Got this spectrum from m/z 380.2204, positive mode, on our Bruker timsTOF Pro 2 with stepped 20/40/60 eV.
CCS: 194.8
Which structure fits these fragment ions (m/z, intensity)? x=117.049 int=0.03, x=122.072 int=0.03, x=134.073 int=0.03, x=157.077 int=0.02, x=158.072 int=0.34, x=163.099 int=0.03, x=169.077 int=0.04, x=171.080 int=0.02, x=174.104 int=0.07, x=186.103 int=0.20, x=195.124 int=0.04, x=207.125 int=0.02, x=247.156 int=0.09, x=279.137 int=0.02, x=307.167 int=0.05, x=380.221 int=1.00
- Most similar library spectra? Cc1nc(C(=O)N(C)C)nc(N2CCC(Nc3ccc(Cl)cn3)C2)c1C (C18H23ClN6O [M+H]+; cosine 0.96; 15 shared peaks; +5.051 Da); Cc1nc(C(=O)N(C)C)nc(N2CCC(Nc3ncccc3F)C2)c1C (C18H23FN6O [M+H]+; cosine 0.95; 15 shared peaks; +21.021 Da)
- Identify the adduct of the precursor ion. [M+H]+
- Give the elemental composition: C20H25N7O
- MS2 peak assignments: 307.167 C17H19N6+, 247.156 C13H19N4O+, 195.124 C9H15N4O+, 186.103 C11H12N3+, 174.104 C10H12N3+, 169.077 C11H9N2+, 158.072 C9H8N3+
- Give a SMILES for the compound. c1(C(=O)N(C)C)nc(C)c(C)c(N2CCC(Nc3cc(C#N)cc(C)n3)C2)n1
- Identity: 4-[(3R)-3-[(4-cyano-6-methylpyridin-2-yl)amino]pyrrolidin-1-yl]-N,N,5,6-tetramethylpyrimidine-2-carboxamide
